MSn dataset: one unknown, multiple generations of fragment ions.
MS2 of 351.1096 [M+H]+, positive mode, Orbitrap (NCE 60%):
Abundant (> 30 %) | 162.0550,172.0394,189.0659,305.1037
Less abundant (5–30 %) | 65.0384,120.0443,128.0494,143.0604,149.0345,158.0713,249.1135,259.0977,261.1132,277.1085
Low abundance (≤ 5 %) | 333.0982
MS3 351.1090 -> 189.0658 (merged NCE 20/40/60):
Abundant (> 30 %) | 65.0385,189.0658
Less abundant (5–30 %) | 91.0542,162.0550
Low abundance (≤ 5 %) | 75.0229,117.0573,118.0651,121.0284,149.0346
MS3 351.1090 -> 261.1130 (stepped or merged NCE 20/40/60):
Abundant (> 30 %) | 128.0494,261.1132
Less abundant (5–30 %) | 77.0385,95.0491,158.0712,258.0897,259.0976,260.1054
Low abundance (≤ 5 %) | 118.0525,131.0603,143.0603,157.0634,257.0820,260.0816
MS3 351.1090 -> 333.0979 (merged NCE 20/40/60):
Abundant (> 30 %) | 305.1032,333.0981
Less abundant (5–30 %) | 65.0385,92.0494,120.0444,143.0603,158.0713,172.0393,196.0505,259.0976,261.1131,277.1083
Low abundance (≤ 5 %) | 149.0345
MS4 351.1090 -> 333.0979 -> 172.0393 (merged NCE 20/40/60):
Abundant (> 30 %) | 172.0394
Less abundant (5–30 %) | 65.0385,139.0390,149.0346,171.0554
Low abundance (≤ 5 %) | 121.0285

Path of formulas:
C18H15N4O4+ -(C2H2O4)-> C16H13N4+
C18H15N4O4+ -(H2O)-> C18H13N4O3+
Question: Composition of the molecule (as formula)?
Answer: C18H14N4O4
Question: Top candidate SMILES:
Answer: O=C(O)c1ccc(Nc2ccnc(Nc3cccc(C(=O)O)c3)n2)cc1
